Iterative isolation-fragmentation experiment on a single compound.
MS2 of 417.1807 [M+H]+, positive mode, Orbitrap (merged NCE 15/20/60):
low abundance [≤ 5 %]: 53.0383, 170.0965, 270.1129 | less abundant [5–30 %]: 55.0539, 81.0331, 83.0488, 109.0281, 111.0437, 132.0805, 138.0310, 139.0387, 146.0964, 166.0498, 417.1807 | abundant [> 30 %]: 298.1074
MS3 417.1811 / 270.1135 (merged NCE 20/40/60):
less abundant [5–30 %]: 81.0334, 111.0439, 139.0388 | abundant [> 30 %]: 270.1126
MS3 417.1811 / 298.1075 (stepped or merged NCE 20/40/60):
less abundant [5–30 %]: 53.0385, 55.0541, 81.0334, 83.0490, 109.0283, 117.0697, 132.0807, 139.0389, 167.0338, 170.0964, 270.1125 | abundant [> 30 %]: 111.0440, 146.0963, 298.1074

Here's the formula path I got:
C25H25N2O4+, minus C9H9NO gives C16H16NO3+
C25H25N2O4+, minus C8H9N gives C17H16NO4+
Formula	C25H24N2O4
Smiles	O(CC(=O)N1CCc2ccccc21)c1coc(CN2CCc3ccccc3C2)cc1=O
